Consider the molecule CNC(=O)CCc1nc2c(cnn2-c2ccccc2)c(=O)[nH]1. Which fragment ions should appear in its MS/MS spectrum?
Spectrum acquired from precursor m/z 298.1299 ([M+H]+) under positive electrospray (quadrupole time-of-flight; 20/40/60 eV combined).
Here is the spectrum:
116.050;4
119.061;5
131.061;9
141.046;5
158.071;7
169.040;7
186.066;15
196.087;4
198.066;5
209.058;5
239.093;42 [C13H11N4O+]
267.088;100 [C14H11N4O2+]
CCS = 165.3
